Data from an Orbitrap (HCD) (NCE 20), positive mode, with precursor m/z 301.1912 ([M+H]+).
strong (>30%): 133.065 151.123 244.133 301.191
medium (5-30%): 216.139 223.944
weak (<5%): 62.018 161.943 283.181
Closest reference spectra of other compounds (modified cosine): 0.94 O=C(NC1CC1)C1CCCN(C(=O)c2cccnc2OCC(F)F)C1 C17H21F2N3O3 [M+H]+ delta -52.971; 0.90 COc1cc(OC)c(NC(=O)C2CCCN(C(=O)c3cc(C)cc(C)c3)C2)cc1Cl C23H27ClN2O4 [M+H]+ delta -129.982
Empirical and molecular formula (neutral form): C18H24N2O2
Major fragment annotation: 244.133 C15H18NO2+; 151.123 C9H15N2+; 133.065 C9H9O+
What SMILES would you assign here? Cc1cc(C)cc(C(=O)N2CCCC(C(=O)NC3CC3)C2)c1
